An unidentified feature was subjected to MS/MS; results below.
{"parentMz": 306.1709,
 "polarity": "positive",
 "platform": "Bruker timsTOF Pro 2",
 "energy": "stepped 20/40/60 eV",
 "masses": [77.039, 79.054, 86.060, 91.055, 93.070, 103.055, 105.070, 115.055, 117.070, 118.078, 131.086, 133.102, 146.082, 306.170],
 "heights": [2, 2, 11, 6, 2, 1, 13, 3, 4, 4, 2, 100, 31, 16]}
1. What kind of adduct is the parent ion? [M+H]+
2. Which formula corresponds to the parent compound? C17H23NO4
3. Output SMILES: C1CN(C(=O)Cc2c(C)cc(C)cc2C)CC(C(=O)OC)O1
4. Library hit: methyl 4-[2-(2,4,6-trimethylphenyl)acetyl]morpholine-2-carboxylate
